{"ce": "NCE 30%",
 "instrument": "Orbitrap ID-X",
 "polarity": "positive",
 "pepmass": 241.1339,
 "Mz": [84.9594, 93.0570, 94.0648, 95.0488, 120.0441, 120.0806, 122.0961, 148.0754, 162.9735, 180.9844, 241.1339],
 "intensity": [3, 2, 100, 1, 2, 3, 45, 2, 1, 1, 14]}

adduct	[M+H]+
formula	C15H16N2O
class	N-phenylureas
smiles	CCc1ccc(NC(=O)Nc2ccccc2)cc1
name	INH14
